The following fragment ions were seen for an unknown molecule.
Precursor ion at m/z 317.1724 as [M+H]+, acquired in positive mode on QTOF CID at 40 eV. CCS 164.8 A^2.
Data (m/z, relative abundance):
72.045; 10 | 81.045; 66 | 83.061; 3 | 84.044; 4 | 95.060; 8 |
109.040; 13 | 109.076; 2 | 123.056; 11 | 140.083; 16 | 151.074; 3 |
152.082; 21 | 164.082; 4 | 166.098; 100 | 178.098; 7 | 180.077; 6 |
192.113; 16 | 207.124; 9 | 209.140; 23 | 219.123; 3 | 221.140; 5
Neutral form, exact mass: 316.1648. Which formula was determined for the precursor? C15H21N6O2+. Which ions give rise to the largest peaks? 209.140 C10H17N4O+; 192.113 C10H14N3O+; 166.098 C8H12N3O+; 152.082 C7H10N3O+; 81.045 C4H5N2+. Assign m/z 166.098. C8H12N3O+. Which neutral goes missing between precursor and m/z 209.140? C5H4N2O. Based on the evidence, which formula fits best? C15H20N6O2. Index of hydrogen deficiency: 9. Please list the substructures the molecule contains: amide, methoxy, piperazine, pyrazole, pyrimidine. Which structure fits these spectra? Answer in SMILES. COc1cc(C)nc(N2CCN(C(=O)Cn3cccn3)CC2)n1.
